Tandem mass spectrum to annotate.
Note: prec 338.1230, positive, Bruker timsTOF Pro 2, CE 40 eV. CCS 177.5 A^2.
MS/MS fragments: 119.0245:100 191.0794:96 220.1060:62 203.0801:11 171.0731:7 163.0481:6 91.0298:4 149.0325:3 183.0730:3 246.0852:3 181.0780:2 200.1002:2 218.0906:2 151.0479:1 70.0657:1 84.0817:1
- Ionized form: [M+H]+
- What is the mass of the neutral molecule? 337.1150
- Calculated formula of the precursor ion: C15H15F3N5O+
- Assign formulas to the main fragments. 220.1060 C9H13F3N3+; 203.0801 C9H10F3N2+; 191.0794 C8H10F3N2+; 171.0731 C8H9F2N2+; 119.0245 C6H3N2O+
- Formula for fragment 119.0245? C6H3N2O+
- Neutral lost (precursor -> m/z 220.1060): C6H2N2O
- Give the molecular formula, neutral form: C15H14F3N5O
- Total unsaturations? 10
- Functional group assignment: amide, nitrile, piperidine, imidazole, trifluoromethyl
- SMILES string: N#Cc1cc(C(=O)N2CCCC(c3ncc(C(F)(F)F)[nH]3)C2)c[nH]1
